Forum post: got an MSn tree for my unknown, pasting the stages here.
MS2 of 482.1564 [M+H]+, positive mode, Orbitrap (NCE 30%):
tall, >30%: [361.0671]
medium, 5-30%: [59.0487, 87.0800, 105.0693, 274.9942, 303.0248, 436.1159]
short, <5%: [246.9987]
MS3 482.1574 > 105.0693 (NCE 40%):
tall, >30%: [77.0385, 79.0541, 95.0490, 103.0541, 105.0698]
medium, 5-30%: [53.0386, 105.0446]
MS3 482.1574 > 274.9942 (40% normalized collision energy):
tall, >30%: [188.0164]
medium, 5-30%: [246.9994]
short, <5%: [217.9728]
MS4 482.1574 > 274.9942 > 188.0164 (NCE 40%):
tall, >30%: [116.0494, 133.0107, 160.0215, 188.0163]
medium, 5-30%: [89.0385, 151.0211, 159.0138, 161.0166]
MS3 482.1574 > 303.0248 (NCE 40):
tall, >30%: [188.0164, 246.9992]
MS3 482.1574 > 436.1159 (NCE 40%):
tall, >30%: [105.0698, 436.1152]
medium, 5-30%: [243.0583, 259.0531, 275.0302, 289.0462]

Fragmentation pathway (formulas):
C25H28N3O3S2+ -(C17H19N3O3S2)-> C8H9+
C25H28N3O3S2+ -(C13H21NO)-> C12H7N2O2S2+
C25H28N3O3S2+ -(C11H17NO)-> C14H11N2O2S2+
C25H28N3O3S2+ -(C2H6O)-> C23H22N3O2S2+
- Assigned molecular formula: C25H27N3O3S2
- Suggested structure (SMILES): CCOCCCn1c(SCC(=O)NCc2ccc(C)cc2)nc2c(sc3ccccc32)c1=O
